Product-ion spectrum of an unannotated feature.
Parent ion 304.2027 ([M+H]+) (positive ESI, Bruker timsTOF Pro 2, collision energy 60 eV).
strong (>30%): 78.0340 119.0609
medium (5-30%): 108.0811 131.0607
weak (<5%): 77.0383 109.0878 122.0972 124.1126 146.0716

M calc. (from [M+H]+): 304.2027 - 1.0073 = 303.1954 Da
The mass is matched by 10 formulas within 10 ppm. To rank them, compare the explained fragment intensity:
C17H25N3O2 +2.5 ppm, 97%
C10H25N9S +0.2 ppm, 28%
C10H22FN9O +7.5 ppm, 28%
C12H23F2N7 -9.5 ppm, 28%
C12H26ClN7 +5.3 ppm, 7%
The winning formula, C17H25N3O2, shows a +2.5 ppm deviation and RDBE 7.
Key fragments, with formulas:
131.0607 C8H7N2+, loss of C9H19NO2
119.0609 C7H7N2+, loss of C10H19NO2
109.0878 C7H11N+, loss of C10H15N2O2
108.0811 C7H10N+, loss of C10H16N2O2
Putative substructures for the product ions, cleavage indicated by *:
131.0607 *Cc1cnc2ccccn12
119.0609 *c1cnc2ccccn12
Pretty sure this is C1(C)(C)C(OCC)CC1(O)CNCc1cnc2ccccn12 - formula checks out as C17H25N3O2.
